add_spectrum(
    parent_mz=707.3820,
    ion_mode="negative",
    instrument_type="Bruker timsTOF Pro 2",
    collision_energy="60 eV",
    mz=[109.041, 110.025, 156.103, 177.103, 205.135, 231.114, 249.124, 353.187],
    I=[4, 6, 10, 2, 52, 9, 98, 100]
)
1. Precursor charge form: [2M-H]-
2. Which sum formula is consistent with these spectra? C21H26N2O3
3. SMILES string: O=C(O)CCC1CCCN(C(=O)c2cccn2CCc2ccccc2)C1
